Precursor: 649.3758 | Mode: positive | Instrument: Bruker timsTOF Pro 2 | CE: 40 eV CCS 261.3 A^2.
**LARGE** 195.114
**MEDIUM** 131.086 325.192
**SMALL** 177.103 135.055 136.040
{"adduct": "[2M+H]+", "formula": "C20H24N2O2", "groups": "amide; benzene ring; pyridine", "smiles": "CCCN(C(=O)c1cc(C)cc(O)n1)C1CCc2ccccc2C1"}
